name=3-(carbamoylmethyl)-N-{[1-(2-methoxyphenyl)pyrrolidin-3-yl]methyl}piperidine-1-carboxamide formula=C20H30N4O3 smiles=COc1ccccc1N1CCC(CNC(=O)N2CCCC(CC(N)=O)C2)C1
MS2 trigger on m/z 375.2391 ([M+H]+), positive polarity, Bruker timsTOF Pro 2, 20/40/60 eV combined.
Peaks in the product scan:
121.053	26
126.092	61	C7H12NO+
136.077	53	C8H10NO+
143.119	153	C7H15N2O+
188.108	66	C12H14NO+
190.124	29	C12H16NO+
233.130	999	C13H17N2O2+
375.240	101	C20H31N4O3+
Ion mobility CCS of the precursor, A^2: 190.6
